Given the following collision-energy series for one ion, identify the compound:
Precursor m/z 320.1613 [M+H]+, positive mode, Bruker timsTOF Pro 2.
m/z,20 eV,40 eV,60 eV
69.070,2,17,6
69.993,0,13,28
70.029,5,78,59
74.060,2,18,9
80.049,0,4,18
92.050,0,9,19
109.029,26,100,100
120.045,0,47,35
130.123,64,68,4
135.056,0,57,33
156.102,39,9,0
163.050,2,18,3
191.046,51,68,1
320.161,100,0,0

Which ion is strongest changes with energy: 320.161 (C16H22N3O4+) at the low end, 109.029 (C6H5O2+) at the high end.
Assigned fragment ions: 191.046 C9H7N2O3+, 163.050 C8H7N2O2+, 156.102 C8H14NO2+, 135.056 C7H7N2O+, 130.123 C7H16NO+, 120.045 C7H6NO+, 109.029 C6H5O2+, 92.050 C6H6N+. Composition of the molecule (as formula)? C16H21N3O4. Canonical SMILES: N1(C(=O)Nc2cc(-c3ccoc3C)on2)CCOC(CCC)C1. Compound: N-[5-(2-methylfuran-3-yl)-1,2-oxazol-3-yl]-2-propylmorpholine-4-carboxamide.
